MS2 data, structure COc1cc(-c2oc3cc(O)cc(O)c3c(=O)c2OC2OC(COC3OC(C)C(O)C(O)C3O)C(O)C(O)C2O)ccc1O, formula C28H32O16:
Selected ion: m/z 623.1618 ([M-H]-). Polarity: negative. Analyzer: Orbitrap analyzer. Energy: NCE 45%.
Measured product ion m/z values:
243.029 | 5
255.029 | 2
271.024 | 10
272.031 | 4
285.039 | 5
286.047 | 3
287.055 | 3
299.019 | 37
300.026 | 39
314.042 | 66
315.050 | 100
